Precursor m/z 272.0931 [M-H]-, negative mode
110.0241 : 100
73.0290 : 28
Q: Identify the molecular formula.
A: C15H15NO4
Q: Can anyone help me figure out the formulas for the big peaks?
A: 110.0241 C5H4NO2-, 73.0290 C3H5O2-
Q: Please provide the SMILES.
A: c1(C(NC(=O)c2ccco2)C(C)C(=O)O)ccccc1
Q: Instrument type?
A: Bruker timsTOF Pro 2
Q: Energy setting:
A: 40 eV
Q: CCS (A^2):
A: 166.5
